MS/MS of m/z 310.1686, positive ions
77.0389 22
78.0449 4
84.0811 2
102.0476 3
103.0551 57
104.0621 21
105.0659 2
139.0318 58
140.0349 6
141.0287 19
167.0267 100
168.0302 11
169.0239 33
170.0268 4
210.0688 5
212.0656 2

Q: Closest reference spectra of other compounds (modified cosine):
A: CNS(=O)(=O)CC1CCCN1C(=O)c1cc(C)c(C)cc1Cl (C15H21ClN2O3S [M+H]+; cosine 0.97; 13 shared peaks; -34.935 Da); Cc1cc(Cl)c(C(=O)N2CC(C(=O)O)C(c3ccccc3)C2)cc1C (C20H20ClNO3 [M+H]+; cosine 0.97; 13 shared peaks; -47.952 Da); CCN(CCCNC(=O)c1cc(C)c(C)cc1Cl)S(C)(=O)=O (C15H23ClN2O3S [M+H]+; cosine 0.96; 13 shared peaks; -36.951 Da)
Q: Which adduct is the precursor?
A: [M+H]+
Q: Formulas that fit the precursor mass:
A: C16H24ClN3O (+1.7 ppm), C13H25ClFN3O2 (-2.0 ppm), C14H29ClNO2P (-3.6 ppm), C17H27NS2 (+9.2 ppm); 23 CHNOPSFCl formulas within 10 ppm
Q: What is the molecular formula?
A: C16H24ClN3O
Q: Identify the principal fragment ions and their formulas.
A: 210.0688 C11H13ClNO+; 167.0267 C9H8ClO+; 139.0318 C8H8Cl+; 103.0551 C8H7+; 77.0389 C6H5+
Q: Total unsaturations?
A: 6
Q: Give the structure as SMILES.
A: Cc1cc(Cl)c(C(=O)NCCN2CCN(C)CC2)cc1C
Q: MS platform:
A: Bruker timsTOF Pro 2
Q: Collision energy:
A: 60 eV
Q: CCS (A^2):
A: 175.5
